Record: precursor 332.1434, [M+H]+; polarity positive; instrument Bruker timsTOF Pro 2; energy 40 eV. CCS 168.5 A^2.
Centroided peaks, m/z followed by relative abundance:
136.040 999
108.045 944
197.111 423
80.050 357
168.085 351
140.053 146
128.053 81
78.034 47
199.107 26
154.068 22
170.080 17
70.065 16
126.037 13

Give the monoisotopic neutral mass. 331.1354. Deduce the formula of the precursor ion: C17H22N3O2S+. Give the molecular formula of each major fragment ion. 197.111 C10H17N2S+, 168.085 C9H14NS+, 136.040 C7H6NO2+, 108.045 C6H6NO+, 80.050 C5H6N+. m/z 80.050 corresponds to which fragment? C5H6N+. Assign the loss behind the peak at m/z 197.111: C7H5NO2. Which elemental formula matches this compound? C17H21N3O2S. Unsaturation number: 9. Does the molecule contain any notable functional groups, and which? amide, pyridine, piperidine, thiazole. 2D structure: Cc1nc(C2CCCN(C(=O)Cn3ccccc3=O)C2)sc1C.
